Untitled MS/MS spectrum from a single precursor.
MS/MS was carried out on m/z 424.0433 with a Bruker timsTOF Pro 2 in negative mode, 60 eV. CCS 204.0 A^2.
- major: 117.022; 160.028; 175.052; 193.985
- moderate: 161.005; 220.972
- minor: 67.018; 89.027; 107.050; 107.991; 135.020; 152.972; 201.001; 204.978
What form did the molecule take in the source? [M-H]-. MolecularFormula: C20H15N3O4S2. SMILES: COc1ccc(C(=O)Nc2nc(-c3cccs3)c(NC(=O)c3ccco3)s2)cc1.
